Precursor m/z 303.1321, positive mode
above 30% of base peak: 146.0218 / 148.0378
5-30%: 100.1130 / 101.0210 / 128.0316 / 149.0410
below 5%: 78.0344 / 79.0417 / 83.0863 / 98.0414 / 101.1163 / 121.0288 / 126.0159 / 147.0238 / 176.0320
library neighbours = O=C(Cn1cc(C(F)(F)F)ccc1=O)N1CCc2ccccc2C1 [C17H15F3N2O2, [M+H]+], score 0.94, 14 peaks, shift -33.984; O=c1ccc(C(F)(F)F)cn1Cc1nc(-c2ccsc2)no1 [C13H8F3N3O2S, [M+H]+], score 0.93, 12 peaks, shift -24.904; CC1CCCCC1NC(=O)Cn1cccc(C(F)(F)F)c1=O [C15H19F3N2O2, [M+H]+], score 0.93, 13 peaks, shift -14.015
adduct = [M+H]+
formula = C14H17F3N2O2
precursor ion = C14H18F3N2O2+
fragments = 148.0378 C6H5F3N+; 146.0218 C6H3F3N+; 100.1130 C6H14N+
smiles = CC1CCCN(C(=O)Cn2cc(C(F)(F)F)ccc2=O)C1
name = 1-[2-(3-methylpiperidin-1-yl)-2-oxoethyl]-5-(trifluoromethyl)-1,2-dihydropyridin-2-one
instrument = Bruker timsTOF Pro 2
collision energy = 60 eV
ccs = 163.8
